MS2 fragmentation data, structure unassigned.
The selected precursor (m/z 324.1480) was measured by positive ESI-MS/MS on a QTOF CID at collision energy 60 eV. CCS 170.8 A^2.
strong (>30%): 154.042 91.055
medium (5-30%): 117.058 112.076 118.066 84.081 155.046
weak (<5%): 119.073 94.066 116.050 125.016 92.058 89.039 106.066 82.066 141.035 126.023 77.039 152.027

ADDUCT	[M+H]+
FORMULA	C16H22ClN3O2
GROUPS	amide, aniline nitrogen, benzene ring, piperidine, aryl chloride
SMILES	c1(NCC(=O)N2CCC(C(=O)NC)CC2)c(C)cccc1Cl
